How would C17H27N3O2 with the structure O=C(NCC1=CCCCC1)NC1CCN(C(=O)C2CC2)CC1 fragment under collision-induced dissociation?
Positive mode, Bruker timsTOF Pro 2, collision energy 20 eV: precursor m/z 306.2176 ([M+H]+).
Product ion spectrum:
mz,intensity
84.082,48
95.086,242
101.108,22
112.113,169
127.087,100
152.108,386
169.134,983
195.113,999
212.140,194
306.219,152
CCS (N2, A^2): 176.1
